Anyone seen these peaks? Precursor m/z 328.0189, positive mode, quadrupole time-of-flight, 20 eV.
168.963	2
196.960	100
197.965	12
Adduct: [M+H]+
Neutral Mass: 327.0106
Formula: C13H14BrNO4
Precursor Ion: C13H15BrNO4+
Groups: carboxylic acid; amide; benzene ring; morpholine; aryl bromide
Smiles: Cc1c(Br)cccc1C(=O)N1CCOC(C(=O)O)C1
Name: 4-(3-bromo-2-methylbenzoyl)morpholine-2-carboxylic acid
